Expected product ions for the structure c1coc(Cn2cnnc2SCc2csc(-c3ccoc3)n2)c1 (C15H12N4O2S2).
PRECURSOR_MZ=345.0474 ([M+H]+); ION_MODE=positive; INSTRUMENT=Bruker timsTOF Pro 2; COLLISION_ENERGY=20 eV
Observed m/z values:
[81.0346 / 999; 164.0176 / 405; 216.0488 / 33; 244.0434 / 251; 345.0488 / 691]
